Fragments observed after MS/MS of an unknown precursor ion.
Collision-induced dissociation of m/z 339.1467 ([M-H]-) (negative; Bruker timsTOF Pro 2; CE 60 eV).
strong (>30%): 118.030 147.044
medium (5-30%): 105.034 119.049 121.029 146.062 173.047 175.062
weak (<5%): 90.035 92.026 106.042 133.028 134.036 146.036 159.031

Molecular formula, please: C18H20N4O3. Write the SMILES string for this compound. COc1cccc(C2CN(Cc3cc(=O)n4nccc4[nH]3)CCO2)c1.
